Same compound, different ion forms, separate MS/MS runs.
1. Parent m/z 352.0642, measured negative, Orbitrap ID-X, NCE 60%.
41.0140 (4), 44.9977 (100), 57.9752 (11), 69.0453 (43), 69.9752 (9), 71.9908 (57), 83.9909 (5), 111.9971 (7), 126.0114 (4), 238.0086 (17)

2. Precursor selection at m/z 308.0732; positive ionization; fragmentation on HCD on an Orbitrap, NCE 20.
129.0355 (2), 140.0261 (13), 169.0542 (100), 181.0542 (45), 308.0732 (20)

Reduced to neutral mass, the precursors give 307.0660 from 352.0642 as [M+HCOO]-; 307.0659 from 308.0732 as [M+H]+.
formula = C13H14ClN5S
fragments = from the [M+H]+ precursor, 181.0542 C7H9N4S+, 169.0542 C6H9N4S+, 140.0261 C7H7ClN+
smiles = CCn1c(CNc2ccc(Cl)cc2)nnc1SCC#N
